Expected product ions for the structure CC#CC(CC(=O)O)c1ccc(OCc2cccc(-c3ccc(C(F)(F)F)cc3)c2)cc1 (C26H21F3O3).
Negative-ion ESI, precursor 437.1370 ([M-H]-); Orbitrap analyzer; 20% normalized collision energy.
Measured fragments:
108.0217:26 143.0503:165 157.0660:116 158.0737:999 171.0815:47 172.0530:45 201.0556:234 202.0634:361 221.0580:184 249.0893:21 267.0635:26 343.1286:32 363.1352:30 393.1458:983 437.1355:104
